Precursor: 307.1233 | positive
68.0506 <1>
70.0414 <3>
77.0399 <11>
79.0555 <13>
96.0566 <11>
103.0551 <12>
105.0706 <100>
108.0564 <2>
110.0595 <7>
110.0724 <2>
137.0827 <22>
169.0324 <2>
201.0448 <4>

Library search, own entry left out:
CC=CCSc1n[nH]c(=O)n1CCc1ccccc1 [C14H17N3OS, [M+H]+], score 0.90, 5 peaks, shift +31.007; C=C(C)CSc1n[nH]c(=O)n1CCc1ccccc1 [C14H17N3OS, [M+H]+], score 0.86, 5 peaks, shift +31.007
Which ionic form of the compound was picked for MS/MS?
[M+H]+
Neutral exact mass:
306.1150
Predicted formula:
C14H18N4O2S
Any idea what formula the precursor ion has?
C14H19N4O2S+
Structure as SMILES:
Cc1ccc(S(=O)(=O)N2CCC(c3nnc[nH]3)C2)c(C)c1
Instrument:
Bruker timsTOF Pro 2
Energy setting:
40 eV
Collision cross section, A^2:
170.7
